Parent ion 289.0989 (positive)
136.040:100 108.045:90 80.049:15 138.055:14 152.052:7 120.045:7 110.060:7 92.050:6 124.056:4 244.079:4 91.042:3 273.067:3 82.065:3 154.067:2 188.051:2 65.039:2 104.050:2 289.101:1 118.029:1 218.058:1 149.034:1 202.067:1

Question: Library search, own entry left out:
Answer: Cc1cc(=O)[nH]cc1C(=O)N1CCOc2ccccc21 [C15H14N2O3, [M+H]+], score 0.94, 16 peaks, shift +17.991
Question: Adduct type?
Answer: [M+H]+
Question: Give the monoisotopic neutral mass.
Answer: 288.0910
Question: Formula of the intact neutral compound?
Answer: C15H13FN2O3
Question: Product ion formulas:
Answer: 152.052 C8H7FNO+, 138.055 C7H8NO2+, 120.045 C7H6NO+, 108.045 C6H6NO+, 80.049 C5H6N+
Question: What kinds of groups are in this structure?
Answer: amide; benzene ring; pyridine; aryl fluoride
Question: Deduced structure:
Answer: Cc1cc(=O)[nH]cc1C(=O)N1CCOc2cc(F)ccc21
Question: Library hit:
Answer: 5-(7-fluoro-3,4-dihydro-2H-1,4-benzoxazine-4-carbonyl)-4-methyl-1,2-dihydropyridin-2-one
Question: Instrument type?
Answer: Bruker timsTOF Pro 2
Question: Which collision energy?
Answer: 40 eV
Question: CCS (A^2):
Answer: 164.7
